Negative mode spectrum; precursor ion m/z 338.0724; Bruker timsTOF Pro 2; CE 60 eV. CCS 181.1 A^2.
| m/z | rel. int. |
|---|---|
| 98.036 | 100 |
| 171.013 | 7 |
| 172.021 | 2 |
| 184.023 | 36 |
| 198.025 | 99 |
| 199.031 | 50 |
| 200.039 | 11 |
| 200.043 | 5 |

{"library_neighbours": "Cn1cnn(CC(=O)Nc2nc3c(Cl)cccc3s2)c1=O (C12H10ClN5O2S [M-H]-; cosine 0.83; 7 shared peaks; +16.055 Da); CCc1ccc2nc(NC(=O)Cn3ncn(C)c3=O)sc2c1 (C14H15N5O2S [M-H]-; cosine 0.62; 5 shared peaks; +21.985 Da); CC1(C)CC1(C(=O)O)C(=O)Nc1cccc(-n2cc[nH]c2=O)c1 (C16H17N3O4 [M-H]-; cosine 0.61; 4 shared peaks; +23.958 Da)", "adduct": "[M-H]-", "neutral_mass": "339.0790", "formula": "C16H13N5O2S", "smiles": "Cn1cnn(CC(=O)Nc2nc3c(ccc4ccccc43)s2)c1=O"}
